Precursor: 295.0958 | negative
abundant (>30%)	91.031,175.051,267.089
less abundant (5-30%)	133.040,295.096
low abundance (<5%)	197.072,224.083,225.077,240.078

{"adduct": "[M-H]-", "formula": "C14H12N6O2", "precursor_ion": "C14H11N6O2-", "fragments": "175.051 C9H7N2O2-, 133.040 C7H5N2O-", "smiles": "O=C(Nc1cccc(NC(C)=O)c1)c1ccc2nnnn2c1", "instrument": "Bruker timsTOF Pro 2", "collision_energy": "20 eV", "ccs": "170.2"}
